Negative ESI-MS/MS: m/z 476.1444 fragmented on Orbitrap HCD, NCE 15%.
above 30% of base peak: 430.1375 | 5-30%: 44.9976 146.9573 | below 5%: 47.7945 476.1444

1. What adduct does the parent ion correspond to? [M+HCOO]-
2. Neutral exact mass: 431.1450
3. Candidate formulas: C15H27ClFN3O8 (-2.0 ppm), C20H25N5O2S2 (+2.9 ppm), C12H26F4N3O7P (+4.1 ppm); 91 CHNOPSFCl formulas within 5 ppm
4. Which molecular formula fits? C20H25N5O2S2
5. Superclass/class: Organoheterocyclic compounds / Pyridines and derivatives
6. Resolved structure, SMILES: O=S(=O)(c1cccs1)N1CCCC2(C1)Nc1cccnc1N=C2NC1CCCC1
7. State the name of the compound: (Chimeric precursor selection)
